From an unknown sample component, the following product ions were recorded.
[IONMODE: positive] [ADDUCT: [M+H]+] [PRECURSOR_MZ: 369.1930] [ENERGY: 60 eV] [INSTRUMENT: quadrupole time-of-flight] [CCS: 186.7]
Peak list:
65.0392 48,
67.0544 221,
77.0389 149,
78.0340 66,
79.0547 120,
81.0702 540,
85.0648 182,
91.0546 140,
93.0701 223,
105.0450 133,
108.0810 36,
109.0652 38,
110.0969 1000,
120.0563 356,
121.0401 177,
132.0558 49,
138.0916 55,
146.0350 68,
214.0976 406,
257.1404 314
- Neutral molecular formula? C20H24N4O3
- Which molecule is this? 3-{5-[(3aS,6aS)-2-(oxane-3-carbonyl)-octahydrocyclopenta[c]pyrrol-3a-yl]-1,2,4-oxadiazol-3-yl}pyridine
- Elucidated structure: O=C(C1CCCOC1)N1CC2CCCC2(c2nc(-c3cccnc3)no2)C1
